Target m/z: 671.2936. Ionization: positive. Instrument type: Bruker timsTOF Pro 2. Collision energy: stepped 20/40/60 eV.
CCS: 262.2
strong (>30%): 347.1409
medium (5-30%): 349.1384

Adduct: [2M+Na]+
Formula: C16H24N2O3S
Rdbe: 6
